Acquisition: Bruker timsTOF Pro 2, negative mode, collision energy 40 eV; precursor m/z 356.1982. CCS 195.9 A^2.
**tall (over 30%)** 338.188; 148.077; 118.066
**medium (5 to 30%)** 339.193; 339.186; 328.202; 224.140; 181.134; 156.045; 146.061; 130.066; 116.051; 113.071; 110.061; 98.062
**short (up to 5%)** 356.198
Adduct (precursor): [M-H]-
Uncharged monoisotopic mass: 357.2052
Precursor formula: C20H26N3O3-
Which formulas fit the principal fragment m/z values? 338.188 C20H24N3O2-; 148.077 C9H10NO-; 118.066 C8H8N-
Deduce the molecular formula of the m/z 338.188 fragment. C20H24N3O2-
Which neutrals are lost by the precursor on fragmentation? H2O (water) to 338.188
What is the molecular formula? C20H27N3O3
Degree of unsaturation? 9
List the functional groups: amide, alcohol, urea, benzene ring, piperidine, pyrrolidine
Which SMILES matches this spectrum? O=C(NC1c2ccccc2CC1O)C1CCN(C(=O)N2CCCC2)CC1
